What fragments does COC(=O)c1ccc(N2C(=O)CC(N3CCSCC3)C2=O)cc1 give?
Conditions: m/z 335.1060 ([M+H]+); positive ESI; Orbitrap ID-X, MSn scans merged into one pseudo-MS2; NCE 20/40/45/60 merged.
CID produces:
72.044,7.2 [C3H6NO+] 74.006,6.7 [C2H4NS+] 102.037,12.3 [C4H8NS+] 114.037,5.9 [C5H8NS+] 130.068,20.3 [C6H12NS+] 142.032,8.1 [C6H8NOS+] 156.047,10.8 [C7H10NOS+] 190.050,7.3 [C10H8NO3+] 233.092,8.6 [C12H13N2O3+] 261.087,11.2 [C13H13N2O4+] 307.111,26.9 [C15H19N2O3S+] 335.106,100.0 [C16H19N2O4S+]
